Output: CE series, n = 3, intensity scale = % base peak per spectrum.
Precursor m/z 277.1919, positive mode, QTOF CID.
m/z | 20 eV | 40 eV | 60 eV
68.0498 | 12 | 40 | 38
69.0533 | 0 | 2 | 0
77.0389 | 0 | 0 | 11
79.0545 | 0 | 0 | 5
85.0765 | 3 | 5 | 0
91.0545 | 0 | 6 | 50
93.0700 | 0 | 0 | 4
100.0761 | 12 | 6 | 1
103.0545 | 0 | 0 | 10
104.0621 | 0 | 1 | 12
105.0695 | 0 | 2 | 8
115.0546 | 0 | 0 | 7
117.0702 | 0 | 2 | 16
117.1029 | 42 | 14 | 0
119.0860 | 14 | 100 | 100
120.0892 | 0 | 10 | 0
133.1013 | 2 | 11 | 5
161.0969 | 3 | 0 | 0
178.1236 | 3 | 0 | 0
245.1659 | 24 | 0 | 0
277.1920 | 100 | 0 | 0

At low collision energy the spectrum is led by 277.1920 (C16H25N2O2+); at high energy, 119.0860 (C9H11+) takes over.
So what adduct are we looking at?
[M+H]+
Peak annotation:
245.1659 C15H21N2O+, 133.1013 C10H13+, 119.0860 C9H11+, 117.1029 C5H13N2O+, 117.0702 C9H9+, 104.0621 C8H8+, 103.0545 C8H7+, 100.0761 C5H10NO+
Formula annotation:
C16H24N2O2
Which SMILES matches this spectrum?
COC1CNCC1NC(=O)CCc1ccc(C)cc1C
